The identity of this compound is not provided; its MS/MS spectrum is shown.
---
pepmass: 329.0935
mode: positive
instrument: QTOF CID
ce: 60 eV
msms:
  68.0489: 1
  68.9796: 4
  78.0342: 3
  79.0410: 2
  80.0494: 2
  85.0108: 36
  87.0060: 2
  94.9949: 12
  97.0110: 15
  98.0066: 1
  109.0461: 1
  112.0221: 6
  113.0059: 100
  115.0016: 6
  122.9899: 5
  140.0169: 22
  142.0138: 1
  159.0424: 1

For [M+H]+ the neutral molecule weighs 329.0935 - 1.0073 = 328.0862.
Taking C15H15F3N2OS from the 82 candidates at 10 ppm (+1.5 ppm error, RDBE 8).
What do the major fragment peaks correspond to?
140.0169 C6H6NOS+, loss of C9H10F3N
113.0059 C5H5OS+, loss of C10H11F3N2
97.0110 C5H5S+, loss of C10H11F3N2O
94.9949 C5H3S+, loss of C10H13F3N2O
85.0108 C4H5S+, loss of C11H11F3N2O
Rough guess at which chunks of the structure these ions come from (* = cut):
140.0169 *Cc1cc(C(N)=O)cs1
113.0059 *C(=O)c1csc(*)c1
97.0110 *Cc1cc(*)cs1
94.9949 *Cc1cc(*)cs1
What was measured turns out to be CN(Cc1ccc(C(F)(F)F)cc1)Cc1cc(C(N)=O)cs1, i.e. C15H15F3N2OS.
